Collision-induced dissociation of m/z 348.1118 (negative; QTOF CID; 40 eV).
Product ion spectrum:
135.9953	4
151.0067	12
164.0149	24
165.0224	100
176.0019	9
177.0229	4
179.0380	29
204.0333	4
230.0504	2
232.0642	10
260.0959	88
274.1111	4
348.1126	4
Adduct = [M-H]-
Formula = C17H20ClN3O3
Smiles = O=C(O)C1C2CCC2CN1Cc1nc2cc(Cl)ccc2n1CCO
